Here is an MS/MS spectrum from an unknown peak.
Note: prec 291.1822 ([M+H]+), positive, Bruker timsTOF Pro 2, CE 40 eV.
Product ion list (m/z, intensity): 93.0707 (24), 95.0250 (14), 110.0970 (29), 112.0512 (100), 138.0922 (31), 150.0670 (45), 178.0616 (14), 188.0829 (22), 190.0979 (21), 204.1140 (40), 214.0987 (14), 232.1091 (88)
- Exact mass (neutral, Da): 290.1743
- Precursor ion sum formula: C15H23N4O2+
- Assign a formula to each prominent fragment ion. 232.1091 C12H14N3O2+; 204.1140 C11H14N3O+; 188.0829 C10H10N3O+; 150.0670 C7H8N3O+; 138.0922 C8H12NO+; 112.0512 C4H6N3O+; 110.0970 C7H12N+; 93.0707 C7H9+
- Ion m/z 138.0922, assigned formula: C8H12NO+
- Which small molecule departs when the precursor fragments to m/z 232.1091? C3H9N
- What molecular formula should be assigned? C15H22N4O2
- Calc. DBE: 7
- Groups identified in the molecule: lactam; aniline nitrogen; pyrimidine
- Deduced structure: O(c1ccnc(NC2CCC(=O)NC2C2CC2)n1)C(C)C
- What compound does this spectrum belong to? (5R,6S)-6-cyclopropyl-5-{[4-(propan-2-yloxy)pyrimidin-2-yl]amino}piperidin-2-one
